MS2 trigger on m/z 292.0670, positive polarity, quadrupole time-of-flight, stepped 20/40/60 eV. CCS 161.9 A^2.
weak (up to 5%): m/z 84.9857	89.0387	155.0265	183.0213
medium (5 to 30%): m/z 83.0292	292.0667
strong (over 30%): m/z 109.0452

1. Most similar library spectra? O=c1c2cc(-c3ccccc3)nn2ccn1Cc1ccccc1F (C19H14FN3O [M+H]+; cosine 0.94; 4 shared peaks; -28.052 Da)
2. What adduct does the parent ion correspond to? [M+H]+
3. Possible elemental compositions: C10H13NO9 (+2.4 ppm), C12H10FN5OS (+2.5 ppm), C11H14FNO5S (+7.0 ppm), C7H16F2N3O3PS (-7.2 ppm); 47 CHNOPSFCl formulas within 10 ppm
4. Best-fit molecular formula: C12H10FN5OS
5. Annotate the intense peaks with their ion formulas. 183.0213 C5H5N5OS+; 109.0452 C7H6F+
6. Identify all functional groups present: thioether; benzene ring; aryl fluoride
7. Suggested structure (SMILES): Cc1nn2c(SCc3cccc(F)c3)nnc2nc1O
